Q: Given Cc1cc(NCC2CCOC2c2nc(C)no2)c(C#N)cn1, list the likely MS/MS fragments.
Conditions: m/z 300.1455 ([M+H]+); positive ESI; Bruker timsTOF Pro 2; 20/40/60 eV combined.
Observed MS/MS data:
69.0453 / 8 | 83.0245 / 3 | 92.0499 / 3 | 93.0530 / 2 | 118.0529 / 6 | 119.0606 / 9 | 134.0717 / 3 | 146.0717 / 99 | 167.0819 / 15 | 300.1461 / 100
Ion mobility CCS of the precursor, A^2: 170.3
